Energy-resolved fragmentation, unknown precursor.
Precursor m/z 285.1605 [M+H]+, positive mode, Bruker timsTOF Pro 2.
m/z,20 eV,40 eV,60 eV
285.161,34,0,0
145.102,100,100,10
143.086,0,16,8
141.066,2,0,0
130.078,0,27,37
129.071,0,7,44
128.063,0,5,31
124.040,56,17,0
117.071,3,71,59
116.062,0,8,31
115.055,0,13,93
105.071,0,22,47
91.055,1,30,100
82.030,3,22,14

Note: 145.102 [C11H13+] is the top peak at low CE, replaced by 91.055 [C7H7+] once the energy is high.
Question: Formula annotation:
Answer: C17H20N2O2
Question: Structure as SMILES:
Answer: Cc1noc(C)c1C(=O)NCC1CCCc2ccccc21
